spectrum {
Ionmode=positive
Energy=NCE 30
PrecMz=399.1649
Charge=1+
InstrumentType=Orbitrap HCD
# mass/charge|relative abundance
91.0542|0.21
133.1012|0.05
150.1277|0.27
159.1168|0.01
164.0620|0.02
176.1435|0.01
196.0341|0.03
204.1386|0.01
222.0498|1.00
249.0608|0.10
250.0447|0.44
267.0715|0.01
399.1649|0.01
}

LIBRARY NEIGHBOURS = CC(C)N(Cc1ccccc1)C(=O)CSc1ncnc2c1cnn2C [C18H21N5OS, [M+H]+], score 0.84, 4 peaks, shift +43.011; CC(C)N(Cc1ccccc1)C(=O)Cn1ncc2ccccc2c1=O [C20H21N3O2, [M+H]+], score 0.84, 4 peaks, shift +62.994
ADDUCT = [M+H]+
NEUTRAL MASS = 398.1577
CANDIDATE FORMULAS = C21H23FN4OS (-0.1 ppm), C25H28Cl2 (+2.1 ppm), C16H18F4N8 (-3.6 ppm); 67 CHNOPSFCl formulas within 5 ppm
FORMULA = C21H23FN4OS
FRAGMENTS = 250.0447 C11H9FN3OS+, 249.0608 C11H10FN4S+, 222.0498 C10H9FN3S+, 150.1277 C10H16N+, 91.0542 C7H7+
RDBE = 12
SMILES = CC(CCc1ccccc1)NC(=O)C(C)Sc1n[nH]c(-c2ccccc2F)n1
